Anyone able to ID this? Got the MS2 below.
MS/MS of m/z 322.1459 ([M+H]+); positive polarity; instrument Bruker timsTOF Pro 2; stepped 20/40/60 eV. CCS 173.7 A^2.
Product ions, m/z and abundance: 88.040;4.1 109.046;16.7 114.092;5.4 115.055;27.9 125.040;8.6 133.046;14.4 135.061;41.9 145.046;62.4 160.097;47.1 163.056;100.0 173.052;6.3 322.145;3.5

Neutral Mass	321.1376
Precursor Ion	C17H21FNO4+
Formula	C17H20FNO4
Rdbe	8
Groups	carboxylic acid; amide; benzene ring; aryl fluoride
Smiles	O=C(O)CN(C(=O)C1CC1c1cccc(F)c1)C1CCOCC1
